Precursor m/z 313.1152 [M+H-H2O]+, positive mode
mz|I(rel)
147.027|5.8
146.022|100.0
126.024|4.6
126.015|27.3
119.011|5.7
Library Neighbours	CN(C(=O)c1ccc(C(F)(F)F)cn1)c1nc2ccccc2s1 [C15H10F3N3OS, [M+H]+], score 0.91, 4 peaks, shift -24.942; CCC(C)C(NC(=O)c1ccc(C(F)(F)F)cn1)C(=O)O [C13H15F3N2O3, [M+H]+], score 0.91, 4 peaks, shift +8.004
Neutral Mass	330.1191
Formula	C15H17F3N2O3
Smiles	O=C(O)CCC1CCCN(C(=O)c2ncccc2C(F)(F)F)C1
Instrument	Bruker timsTOF Pro 2
Collision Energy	60 eV
Ccs	158.6
